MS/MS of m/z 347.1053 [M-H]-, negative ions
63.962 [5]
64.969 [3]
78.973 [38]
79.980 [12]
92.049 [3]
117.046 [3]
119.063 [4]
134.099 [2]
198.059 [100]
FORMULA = C17H20N2O4S
PRECURSOR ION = C17H19N2O4S-
FRAGMENTS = 198.059 C9H12NO2S-, 119.063 C7H7N2-, 79.980 H2NO2S-, 78.973 HNO2S-, 63.962 O2S-
SMILES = c1(C)ccnc(CNS(=O)(=O)c2cc(C(=O)O)ccc2C(C)C)c1
NAME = 3-{[(4-methylpyridin-2-yl)methyl]sulfamoyl}-4-(propan-2-yl)benzoic acid
INSTRUMENT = Bruker timsTOF Pro 2
COLLISION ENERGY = 60 eV
CCS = 185.8
